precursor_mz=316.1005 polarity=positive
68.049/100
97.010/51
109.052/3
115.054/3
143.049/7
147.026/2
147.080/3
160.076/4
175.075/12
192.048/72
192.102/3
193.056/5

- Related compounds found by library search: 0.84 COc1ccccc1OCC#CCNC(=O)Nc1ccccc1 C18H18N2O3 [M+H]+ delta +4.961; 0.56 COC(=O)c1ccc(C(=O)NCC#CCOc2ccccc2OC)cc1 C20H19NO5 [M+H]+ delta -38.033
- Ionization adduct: [M+H]+
- Formula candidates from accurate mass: C17H17NO3S (+1.0 ppm), C10H17N7OS2 (-1.2 ppm), C12H18ClN5OS (+3.7 ppm); 23 CHNOPSFCl formulas within 5 ppm
- Formula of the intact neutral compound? C17H17NO3S
- Looking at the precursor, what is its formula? C17H18NO3S+
- functional_groups: amide; methoxy; benzene ring; thiophene; alkyne
- Report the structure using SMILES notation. COc1ccccc1OCC#CCNC(=O)Cc1cccs1
- Instrument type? Orbitrap ID-X
- Which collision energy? NCE 30
